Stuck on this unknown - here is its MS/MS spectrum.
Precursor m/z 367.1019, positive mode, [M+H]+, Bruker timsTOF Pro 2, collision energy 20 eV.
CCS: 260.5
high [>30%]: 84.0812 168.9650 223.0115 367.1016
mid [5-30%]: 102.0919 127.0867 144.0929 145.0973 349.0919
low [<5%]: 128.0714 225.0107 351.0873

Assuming [M+H]+, what neutral mass results? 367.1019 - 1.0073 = 366.0946 Da.
Elemental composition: C17H23BrN2O2, +0.9 ppm, RDBE 7.
Main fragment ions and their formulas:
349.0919 C17H22BrN2O+, loss of water (H2O)
223.0115 C11H12Br+, loss of C6H12N2O2
168.9650 C7H6Br+, loss of C10H18N2O2
145.0973 C6H13N2O2+, loss of C11H11Br
144.0929 C11H12+, loss of C6H12BrN2O2
127.0867 C6H11N2O+, loss of C11H13BrO
102.0919 C5H12NO+, loss of C12H12BrNO
84.0812 C5H10N+, loss of C12H14BrNO2
Fragment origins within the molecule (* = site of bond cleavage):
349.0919 *C1(C)CCN(C(=O)NC(c2ccc(Br)cc2)C2CCC2)C1
223.0115 *C(c1ccc(Br)cc1)C1CCC1
168.9650 *C(*)c1ccc(Br)cc1
145.0973 *NC(=O)N1CCC(C)(O)C1
Annotated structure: N-[(4-bromophenyl)(cyclobutyl)methyl]-3-hydroxy-3-methylpyrrolidine-1-carboxamide (C17H23BrN2O2), CC1(O)CCN(C(=O)NC(c2ccc(Br)cc2)C2CCC2)C1
